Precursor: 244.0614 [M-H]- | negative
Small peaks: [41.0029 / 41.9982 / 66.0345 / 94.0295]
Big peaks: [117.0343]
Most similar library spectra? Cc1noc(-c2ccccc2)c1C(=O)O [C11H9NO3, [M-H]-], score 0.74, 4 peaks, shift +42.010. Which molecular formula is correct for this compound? C13H11NO4. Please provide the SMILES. C(=O)(NC1(C(=O)O)CC1)c1cc2ccccc2o1. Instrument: Orbitrap ID-X. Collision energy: 60% (normalized).
